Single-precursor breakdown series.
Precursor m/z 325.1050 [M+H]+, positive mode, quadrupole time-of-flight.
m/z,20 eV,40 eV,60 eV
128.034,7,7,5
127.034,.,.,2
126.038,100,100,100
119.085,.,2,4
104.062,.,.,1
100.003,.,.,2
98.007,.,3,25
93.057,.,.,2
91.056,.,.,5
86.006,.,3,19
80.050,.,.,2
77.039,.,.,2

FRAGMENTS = 126.038 C6H8NS+, 86.006 C3H4NS+
FORMULA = C15H20N2O2S2
SMILES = Cc1cc(C)c(S(=O)(=O)NC(C)(C)c2nccs2)c(C)c1
